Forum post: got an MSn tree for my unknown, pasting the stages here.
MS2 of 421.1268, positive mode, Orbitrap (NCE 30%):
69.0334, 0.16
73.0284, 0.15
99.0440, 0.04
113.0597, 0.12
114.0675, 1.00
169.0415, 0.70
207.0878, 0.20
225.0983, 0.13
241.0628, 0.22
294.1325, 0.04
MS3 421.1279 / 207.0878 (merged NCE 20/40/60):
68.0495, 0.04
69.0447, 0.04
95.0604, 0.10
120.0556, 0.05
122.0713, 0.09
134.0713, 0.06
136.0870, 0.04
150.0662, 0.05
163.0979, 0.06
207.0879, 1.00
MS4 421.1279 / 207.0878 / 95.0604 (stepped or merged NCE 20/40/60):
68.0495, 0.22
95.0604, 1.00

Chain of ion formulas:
C19H22ClN4O5+, minus C10H11ClO3 gives C9H11N4O2+
By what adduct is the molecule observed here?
[M+H]+
Anyone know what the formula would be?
C19H21ClN4O5
Into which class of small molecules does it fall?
Purines and purine derivatives
Any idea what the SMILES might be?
Cn1c(=O)c2c(ncn2CCOC(=O)C(C)(C)Oc2ccc(Cl)cc2)n(C)c1=O
Substance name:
Etofylline clofibrate
